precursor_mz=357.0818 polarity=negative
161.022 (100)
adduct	[M+HCOO]-
candidate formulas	C13H11F3N4O2 (+0.6 ppm), C10H18ClFN4O2S (+4.1 ppm), C10H20N2O5S2 (+7.2 ppm), C11H10F6N4 (+8.4 ppm), C11H19ClFN2O3P (+9.7 ppm); 62 CHNOPSFCl formulas within 10 ppm
formula	C13H11F3N4O2
precursor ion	C14H12F3N4O4-
fragments	161.022 C7H4F3O-
smiles	N#Cc1ncn(CC(O)COc2ccccc2C(F)(F)F)n1
name	1-{2-hydroxy-3-[2-(trifluoromethyl)phenoxy]propyl}-1H-1,2,4-triazole-3-carbonitrile
instrument	Bruker timsTOF Pro 2
collision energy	20 eV
ccs	174.2
